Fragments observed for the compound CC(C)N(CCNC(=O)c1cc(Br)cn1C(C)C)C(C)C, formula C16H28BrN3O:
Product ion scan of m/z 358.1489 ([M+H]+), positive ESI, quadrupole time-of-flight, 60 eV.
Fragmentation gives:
**+++ (30-100%)** 171.9398 [C5H3BrNO+],163.0876 [C9H11N2O+]
**++ (5-30%)** 143.9449 [C4H3BrN+],136.0638,214.9811 [C7H8BrN2O+],120.0457,135.0564,213.9867 [C8H9BrNO+],106.0530,94.0291
**+ (0-5%)** 178.1108 [C10H14N2O+],119.0618 [C7H7N2+],257.0294 [C10H14BrN2O+],92.0504,107.0723 [C7H9N+]
CCS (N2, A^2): 181.1
